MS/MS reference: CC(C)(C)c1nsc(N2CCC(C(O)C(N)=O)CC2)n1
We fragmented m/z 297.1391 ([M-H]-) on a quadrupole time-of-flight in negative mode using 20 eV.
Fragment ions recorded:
72.0095/4.4 <C2H2NO2->
109.0772/3.1 <C6H9N2->
110.0609/3.2 <C6H8NO->
156.0606/28.8 <C6H10N3S->
224.1234/45.0 <C11H18N3S->
252.1180/43.0 <C12H18N3OS->
279.1290/15.3 <C13H19N4OS->
297.1392/100.0 <C13H21N4O2S->
Collision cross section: 179.2
